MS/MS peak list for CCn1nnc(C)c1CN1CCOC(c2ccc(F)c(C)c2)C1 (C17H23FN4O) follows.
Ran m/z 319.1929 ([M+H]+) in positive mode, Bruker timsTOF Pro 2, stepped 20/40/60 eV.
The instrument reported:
319.1935 [1.00],
208.1141 [0.67],
178.1036 [0.17],
149.0707 [0.12],
137.0769 [0.13],
124.0876 [0.19],
123.0612 [0.22],
112.0877 [0.16]
Ion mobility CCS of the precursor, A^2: 180.9
